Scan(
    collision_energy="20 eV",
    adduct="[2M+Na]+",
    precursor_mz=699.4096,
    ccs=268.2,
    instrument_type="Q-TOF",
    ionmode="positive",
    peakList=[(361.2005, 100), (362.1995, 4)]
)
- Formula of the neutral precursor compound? C20H26N4O
- What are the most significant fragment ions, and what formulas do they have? 361.2005 C20H26N4NaO+
